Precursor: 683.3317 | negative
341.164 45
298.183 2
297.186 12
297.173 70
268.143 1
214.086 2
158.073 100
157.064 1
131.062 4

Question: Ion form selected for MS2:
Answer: [2M-H]-
Question: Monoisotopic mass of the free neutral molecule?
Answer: 342.1692
Question: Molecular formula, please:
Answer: C18H22N4O3
Question: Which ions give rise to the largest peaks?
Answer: 297.173 C17H21N4O-, 158.073 C9H8N3-
Question: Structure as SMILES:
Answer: C1CN(C(=O)c2ccc(-n3cncn3)c(C)c2)CCCC1CC(=O)O
Question: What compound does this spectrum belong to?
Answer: 2-{1-[3-methyl-4-(1H-1,2,4-triazol-1-yl)benzoyl]azepan-4-yl}acetic acid
Question: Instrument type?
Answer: Bruker timsTOF Pro 2
Question: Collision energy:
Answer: 60 eV
Question: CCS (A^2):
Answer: 256.0
